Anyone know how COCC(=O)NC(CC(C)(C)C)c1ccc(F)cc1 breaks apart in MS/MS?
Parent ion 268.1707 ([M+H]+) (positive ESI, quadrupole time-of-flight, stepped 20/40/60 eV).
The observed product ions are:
high [above 30% of base peak]: [109.0450 [C7H6F+] / 123.0607 [C8H8F+]]
mid [5-30%]: [90.0551 [C3H8NO2+] / 103.0548 / 179.1234 [C12H16F+]]
low [below 5%]: [77.0394 / 83.0293]
CCS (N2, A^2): 163.1
